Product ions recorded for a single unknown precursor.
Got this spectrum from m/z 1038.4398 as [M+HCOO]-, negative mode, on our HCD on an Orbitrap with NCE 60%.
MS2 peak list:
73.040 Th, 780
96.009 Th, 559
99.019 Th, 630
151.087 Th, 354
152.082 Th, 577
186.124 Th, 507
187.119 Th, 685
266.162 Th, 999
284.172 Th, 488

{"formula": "C43H67N11O12S2", "smiles": "CCOc1ccc(CC2NC(=O)CCSSCC(C(=O)N3CCCC3C(=O)NC(CCCN)C(=O)NCC(N)=O)NC(=O)C(CC(N)=O)NC(=O)C(C(C)O)NC(=O)C(C(C)CC)NC2=O)cc1", "name": "Atosiban"}
